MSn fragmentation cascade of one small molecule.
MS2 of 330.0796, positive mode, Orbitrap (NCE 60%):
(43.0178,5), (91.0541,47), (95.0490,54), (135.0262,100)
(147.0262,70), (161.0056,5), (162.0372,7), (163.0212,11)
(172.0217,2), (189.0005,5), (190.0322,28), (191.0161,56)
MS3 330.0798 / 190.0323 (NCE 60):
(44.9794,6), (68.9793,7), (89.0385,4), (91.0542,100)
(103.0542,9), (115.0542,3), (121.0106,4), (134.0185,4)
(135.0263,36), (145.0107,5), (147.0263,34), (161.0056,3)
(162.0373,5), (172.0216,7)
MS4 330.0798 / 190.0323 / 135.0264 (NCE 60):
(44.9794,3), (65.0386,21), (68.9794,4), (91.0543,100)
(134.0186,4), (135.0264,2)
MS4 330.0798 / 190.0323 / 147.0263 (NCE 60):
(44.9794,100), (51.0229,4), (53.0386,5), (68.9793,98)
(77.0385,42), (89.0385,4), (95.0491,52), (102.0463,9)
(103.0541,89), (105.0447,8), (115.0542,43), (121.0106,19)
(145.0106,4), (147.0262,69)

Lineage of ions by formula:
C17H16NO4S+, minus C7H8O3 gives C10H8NOS+, minus C2HNO gives C8H7S+
C17H16NO4S+, minus C7H8O3 gives C10H8NOS+, minus CHNO gives C9H7S+
Precursor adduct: [M+H]+
Empirical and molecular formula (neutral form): C17H15NO4S
Predicted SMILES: Cc1ccc(CC(=O)NCc2c(C(=O)O)sc3ccccc23)o1
